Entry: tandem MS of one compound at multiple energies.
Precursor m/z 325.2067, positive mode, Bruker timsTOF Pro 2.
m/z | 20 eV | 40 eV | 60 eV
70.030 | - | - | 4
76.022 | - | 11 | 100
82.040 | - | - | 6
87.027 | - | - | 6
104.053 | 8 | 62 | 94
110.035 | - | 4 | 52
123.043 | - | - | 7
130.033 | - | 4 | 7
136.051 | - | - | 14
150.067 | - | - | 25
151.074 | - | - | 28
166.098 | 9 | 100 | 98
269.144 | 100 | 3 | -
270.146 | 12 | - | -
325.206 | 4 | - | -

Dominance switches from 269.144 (C12H21N4OS+) to 76.022 (C2H6NS+) across the collision energy range.
1. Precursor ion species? [M+H]+
2. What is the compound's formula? C16H28N4OS
3. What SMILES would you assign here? CC(C)(C)c1cc(NC(=O)N2CCSCC2)n(C(C)(C)C)n1
4. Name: N-(1,3-di-tert-butyl-1H-pyrazol-5-yl)thiomorpholine-4-carboxamide
